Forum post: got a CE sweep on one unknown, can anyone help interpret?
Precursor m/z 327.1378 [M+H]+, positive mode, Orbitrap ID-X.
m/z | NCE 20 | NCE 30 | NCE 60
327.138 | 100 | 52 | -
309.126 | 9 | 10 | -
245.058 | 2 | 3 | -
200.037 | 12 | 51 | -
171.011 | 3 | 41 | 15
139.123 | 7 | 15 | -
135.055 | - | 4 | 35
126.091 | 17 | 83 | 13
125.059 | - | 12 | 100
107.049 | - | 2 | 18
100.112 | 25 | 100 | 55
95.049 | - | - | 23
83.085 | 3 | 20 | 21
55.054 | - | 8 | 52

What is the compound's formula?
C15H22N2O4S
Elucidated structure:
COc1cccc(S(=O)(=O)NCC(=O)N2CCCCC2C)c1
